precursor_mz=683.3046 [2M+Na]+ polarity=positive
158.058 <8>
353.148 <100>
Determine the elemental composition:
C18H22N2O4
Which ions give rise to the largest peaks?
353.148 C18H22N2NaO4+, 158.058 C8H9NNaO+
Q: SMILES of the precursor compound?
COc1ccc(COCC(=O)NCc2c(C)cc(C)[nH]c2=O)cc1
MS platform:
Bruker timsTOF Pro 2
CE:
20/40/60 eV combined
CCS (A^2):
253.8
